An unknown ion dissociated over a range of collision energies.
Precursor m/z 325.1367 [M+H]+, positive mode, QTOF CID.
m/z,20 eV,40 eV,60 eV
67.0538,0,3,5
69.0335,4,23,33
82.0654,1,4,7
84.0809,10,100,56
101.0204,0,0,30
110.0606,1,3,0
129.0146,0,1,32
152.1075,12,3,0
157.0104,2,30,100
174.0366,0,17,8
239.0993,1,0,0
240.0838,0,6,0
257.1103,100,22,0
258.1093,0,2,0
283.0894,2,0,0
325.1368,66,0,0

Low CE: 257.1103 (C12H15F2N2O2+) most intense. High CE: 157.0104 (C7H3F2O2+) most intense.
- Fragment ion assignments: 257.1103 C12H15F2N2O2+; 174.0366 C7H6F2NO2+; 157.0104 C7H3F2O2+; 152.1075 C9H14NO+; 129.0146 C6H3F2O+; 101.0204 C5H3F2+; 84.0809 C5H10N+; 69.0335 C4H5O+
- what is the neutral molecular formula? C16H18F2N2O3
- Inferred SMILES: O=C(NC1CCN(C(=O)C2CC2)CC1)c1c(F)ccc(O)c1F
- Give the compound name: N-(1-cyclopropanecarbonylpiperidin-4-yl)-2,6-difluoro-3-hydroxybenzamide
